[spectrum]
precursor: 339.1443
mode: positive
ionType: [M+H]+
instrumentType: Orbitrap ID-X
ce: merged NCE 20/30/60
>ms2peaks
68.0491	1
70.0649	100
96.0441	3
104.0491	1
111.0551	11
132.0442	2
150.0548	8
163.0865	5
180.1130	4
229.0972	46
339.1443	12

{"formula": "C18H18N4O3", "smiles": "Cc1ccc(OC2CCN(C(=O)Cc3noc4ccccc34)C2)nn1"}
